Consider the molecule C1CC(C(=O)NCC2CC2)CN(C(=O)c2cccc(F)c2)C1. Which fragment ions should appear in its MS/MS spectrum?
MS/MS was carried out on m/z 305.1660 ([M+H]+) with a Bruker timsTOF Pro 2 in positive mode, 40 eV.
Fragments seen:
S (>30%)	123.0249 [C7H4FO+]
M (5-30%)	95.0303 [C6H4F+],206.0983 [C12H13FNO+]
Collision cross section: 173.7
